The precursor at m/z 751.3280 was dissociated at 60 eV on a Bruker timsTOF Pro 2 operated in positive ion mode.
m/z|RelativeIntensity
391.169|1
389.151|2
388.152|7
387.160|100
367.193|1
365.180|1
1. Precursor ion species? [2M+Na]+
2. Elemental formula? C21H21FN4O
3. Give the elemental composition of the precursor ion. C42H42F2N8NaO2+
